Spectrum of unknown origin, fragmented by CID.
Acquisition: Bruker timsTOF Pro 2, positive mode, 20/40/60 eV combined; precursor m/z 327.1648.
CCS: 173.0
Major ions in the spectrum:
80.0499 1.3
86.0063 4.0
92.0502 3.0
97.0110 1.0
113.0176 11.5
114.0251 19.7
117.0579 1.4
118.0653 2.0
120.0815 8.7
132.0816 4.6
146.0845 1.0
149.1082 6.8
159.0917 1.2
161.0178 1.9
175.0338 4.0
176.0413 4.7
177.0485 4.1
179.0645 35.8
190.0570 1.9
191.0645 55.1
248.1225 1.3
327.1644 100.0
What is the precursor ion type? [M+H]+
Write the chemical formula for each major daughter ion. 191.0645 C10H11N2S+; 179.0645 C9H11N2S+; 177.0485 C9H9N2S+; 176.0413 C9H8N2S+; 175.0338 C9H7N2S+; 149.1082 C9H13N2+; 132.0816 C9H10N+; 120.0815 C8H10N+
Which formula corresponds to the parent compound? C18H22N4S
Identify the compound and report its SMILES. CCC(NCc1c(C)nc2scc(C3CC3)n12)c1ccncc1
